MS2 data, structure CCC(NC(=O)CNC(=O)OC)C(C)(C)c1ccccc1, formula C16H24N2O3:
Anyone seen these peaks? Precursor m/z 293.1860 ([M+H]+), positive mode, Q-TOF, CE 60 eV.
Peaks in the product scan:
strong (>30%): 77.039 79.054 91.054 103.054 105.070
medium (5-30%): 88.039
CCS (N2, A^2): 167.9
